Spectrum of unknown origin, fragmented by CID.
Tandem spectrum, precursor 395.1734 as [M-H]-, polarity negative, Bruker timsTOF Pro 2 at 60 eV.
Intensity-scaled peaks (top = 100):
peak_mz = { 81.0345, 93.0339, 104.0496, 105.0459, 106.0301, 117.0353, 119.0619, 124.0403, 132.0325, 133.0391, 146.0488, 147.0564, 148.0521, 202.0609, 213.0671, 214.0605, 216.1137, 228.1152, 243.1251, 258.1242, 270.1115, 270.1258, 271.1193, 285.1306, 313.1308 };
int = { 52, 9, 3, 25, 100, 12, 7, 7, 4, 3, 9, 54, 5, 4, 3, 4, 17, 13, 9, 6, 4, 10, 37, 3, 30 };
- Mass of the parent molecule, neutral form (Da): 396.1798
- Can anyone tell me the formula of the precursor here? C21H23N4O4-
- Interpret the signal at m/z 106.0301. C6H4NO-
- Which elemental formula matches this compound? C21H24N4O4
- Functional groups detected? amide, piperidine, furan, pyrazole
- Name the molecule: 5-methyl-N-({1-[3-(5-methylfuran-2-yl)-1H-pyrazole-5-carbonyl]piperidin-4-yl}methyl)furan-2-carboxamide
- SMILES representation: Cc1ccc(C(=O)NCC2CCN(C(=O)c3cc(-c4ccc(C)o4)n[nH]3)CC2)o1
